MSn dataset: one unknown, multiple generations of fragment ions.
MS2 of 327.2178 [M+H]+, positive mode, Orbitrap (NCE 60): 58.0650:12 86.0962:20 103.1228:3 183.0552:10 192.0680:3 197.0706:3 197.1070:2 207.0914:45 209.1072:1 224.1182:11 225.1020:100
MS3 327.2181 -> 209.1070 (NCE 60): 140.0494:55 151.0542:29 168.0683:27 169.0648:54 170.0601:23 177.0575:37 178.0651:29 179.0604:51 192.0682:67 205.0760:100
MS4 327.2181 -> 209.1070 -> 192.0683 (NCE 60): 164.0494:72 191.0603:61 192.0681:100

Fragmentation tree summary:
C19H27N4O+ -(C5H14N2O)-> C14H13N2+ -(CH5)-> C13H8N2+
formula: C19H26N4O
smiles: CN(C)CCCNC(=O)c1ccccc1-c1n[nH]c2c1CCCC2
